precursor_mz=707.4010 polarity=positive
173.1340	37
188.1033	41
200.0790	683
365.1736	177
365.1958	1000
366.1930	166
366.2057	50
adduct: [2M+Na]+
formula: C19H26N4O2
rdbe: 9
groups: methoxy; urea; benzene ring; imidazole
smiles: COc1ccccc1CCN(C)C(=O)NCc1cn2c(n1)CCCC2
instrument: Bruker timsTOF Pro 2
collision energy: 60 eV
ccs: 264.6
